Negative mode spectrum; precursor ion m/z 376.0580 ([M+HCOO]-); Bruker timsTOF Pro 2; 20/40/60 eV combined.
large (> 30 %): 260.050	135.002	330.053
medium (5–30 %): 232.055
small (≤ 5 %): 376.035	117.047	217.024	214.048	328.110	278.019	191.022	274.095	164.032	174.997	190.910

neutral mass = 331.0602
formula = C13H12F3N3O2S
fragments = 330.053 C13H11F3N3O2S-, 260.050 C12H10N3O2S-, 135.002 C6H3N2S-
smiles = O=C(c1nc2cnccc2s1)N1CCCC(O)(C(F)(F)F)C1
